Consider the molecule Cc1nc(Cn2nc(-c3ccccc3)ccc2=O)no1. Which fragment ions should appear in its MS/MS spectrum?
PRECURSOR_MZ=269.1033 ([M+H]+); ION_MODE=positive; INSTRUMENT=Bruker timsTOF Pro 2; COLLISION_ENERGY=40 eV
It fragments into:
mass=77.039;height=14 mass=80.013;height=14 mass=103.055;height=21 mass=106.065;height=8 mass=115.055;height=42 mass=127.055;height=13 mass=128.050;height=86 mass=128.062;height=16 mass=129.058;height=29 mass=130.065;height=100 mass=140.050;height=13 mass=145.076;height=15 mass=155.061;height=14 mass=156.067;height=8 mass=157.075;height=36 mass=158.060;height=27 mass=173.071;height=25 mass=185.071;height=16 mass=199.098;height=7
Ion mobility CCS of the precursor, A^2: 159.5
